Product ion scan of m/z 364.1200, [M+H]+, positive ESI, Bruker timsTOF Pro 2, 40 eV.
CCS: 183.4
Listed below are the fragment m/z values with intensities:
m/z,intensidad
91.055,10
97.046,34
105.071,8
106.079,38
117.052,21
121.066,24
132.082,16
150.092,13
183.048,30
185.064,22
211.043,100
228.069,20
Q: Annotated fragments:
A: 228.069 C10H14NO3S+, 211.043 C10H11O3S+, 117.052 C6H7F2+
Q: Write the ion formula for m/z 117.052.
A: C6H7F2+
Q: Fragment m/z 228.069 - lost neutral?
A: C6H7F3
Q: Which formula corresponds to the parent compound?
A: C16H20F3NO3S
Q: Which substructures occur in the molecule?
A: amide; benzene ring; trifluoromethyl
Q: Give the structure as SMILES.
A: O=C(NC(C)(C1CC1)C(F)(F)F)c1cc(S(C)(=O)=O)cc(C)c1C
